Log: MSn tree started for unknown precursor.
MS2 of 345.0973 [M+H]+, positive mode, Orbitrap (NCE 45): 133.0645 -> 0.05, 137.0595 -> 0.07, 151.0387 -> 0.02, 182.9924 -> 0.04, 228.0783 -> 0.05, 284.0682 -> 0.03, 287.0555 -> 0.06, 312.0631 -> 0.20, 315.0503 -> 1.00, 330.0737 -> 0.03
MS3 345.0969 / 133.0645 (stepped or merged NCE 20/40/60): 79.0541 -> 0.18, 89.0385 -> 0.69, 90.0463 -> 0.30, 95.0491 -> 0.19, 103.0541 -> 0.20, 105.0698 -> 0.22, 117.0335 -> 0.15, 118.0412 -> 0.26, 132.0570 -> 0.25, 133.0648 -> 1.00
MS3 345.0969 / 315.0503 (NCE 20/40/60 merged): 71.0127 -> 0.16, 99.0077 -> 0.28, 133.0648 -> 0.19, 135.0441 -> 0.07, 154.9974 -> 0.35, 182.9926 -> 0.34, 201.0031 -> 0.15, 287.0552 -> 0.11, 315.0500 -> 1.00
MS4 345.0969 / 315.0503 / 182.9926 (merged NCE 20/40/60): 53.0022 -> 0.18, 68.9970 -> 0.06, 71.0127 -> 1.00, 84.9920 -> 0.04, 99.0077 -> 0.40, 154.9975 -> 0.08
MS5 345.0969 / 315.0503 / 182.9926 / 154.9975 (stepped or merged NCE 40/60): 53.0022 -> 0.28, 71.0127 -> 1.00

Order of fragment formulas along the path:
C18H17O7+, minus C2H6 gives C16H11O7+
Which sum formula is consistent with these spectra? C18H16O7. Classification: O-methylated flavonoids. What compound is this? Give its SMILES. COc1ccc(-c2cc(=O)c3c(O)c(OC)c(O)c(OC)c3o2)cc1. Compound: Nevadensin.
